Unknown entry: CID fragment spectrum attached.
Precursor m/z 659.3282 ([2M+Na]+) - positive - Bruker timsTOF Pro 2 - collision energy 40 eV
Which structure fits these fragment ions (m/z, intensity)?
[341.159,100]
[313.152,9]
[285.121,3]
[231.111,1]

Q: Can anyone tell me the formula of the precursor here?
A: C32H44N8NaO6+
Q: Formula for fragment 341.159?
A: C16H22N4NaO3+
Q: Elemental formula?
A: C16H22N4O3
Q: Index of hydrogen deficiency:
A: 8
Q: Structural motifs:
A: carboxylic acid; amide
Q: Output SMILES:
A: O=C(CC1CC1)NC1CC(C(=O)O)CC1n1cc(C2CC2)nn1
